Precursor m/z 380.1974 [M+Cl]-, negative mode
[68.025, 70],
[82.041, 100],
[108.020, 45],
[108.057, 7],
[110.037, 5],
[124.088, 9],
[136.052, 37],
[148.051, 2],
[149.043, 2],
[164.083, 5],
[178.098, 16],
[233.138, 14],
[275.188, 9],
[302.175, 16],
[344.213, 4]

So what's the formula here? C17H27N7O
Major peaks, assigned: 108.020 C4H2N3O-, 82.041 C3H4N3-, 68.025 C2H2N3-
Anyone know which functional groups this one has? amide, tertiary amine, piperidine, pyrazole
What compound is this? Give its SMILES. CC(C(=O)Nc1ccnn1C(C)C)N1CCCC(Cn2cncn2)C1
Chemical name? N-[1-(propan-2-yl)-1H-pyrazol-5-yl]-2-{3-[(1H-1,2,4-triazol-1-yl)methyl]piperidin-1-yl}propanamide
MS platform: Bruker timsTOF Pro 2
Which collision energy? 60 eV
Collision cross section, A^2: 189.7
